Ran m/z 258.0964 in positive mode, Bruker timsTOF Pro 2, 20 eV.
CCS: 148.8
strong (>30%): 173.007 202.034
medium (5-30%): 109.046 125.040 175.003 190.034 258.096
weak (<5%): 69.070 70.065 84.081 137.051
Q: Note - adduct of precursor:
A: [M+H-H2O]+
Q: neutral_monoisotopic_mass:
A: 275.0991
Q: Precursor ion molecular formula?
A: C12H17FNO2S+
Q: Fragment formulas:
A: 202.034 C8H9FNO2S+, 190.034 C7H9FNO2S+, 173.007 C7H6FO2S+
Q: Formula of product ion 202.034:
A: C8H9FNO2S+
Q: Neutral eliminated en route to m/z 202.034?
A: C4H8
Q: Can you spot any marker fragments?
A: 109.046 = fluorobenzyl
Q: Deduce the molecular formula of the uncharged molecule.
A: C12H18FNO3S
Q: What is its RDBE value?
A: 4
Q: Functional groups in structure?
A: alcohol, sulfonamide, benzene ring, aryl fluoride
Q: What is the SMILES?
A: CCCC(O)CNS(=O)(=O)c1ccc(C)cc1F
